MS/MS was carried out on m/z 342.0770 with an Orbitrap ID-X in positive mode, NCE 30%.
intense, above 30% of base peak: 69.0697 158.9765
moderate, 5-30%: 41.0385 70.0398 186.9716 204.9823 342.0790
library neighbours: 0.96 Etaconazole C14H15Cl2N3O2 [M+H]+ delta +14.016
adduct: [M+H]+
neutral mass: 341.0698
formula: C15H17Cl2N3O2
fragments: 204.9823 C8H7Cl2O2+; 158.9765 C7H5Cl2+; 69.0697 C5H9+
rdbe: 8
class: Benzenoids > Benzene and substituted derivatives > Halobenzenes
groups: benzene ring, aryl chloride
smiles: CCCC1COC(Cn2cncn2)(c2ccc(Cl)cc2Cl)O1
name: Propiconazole
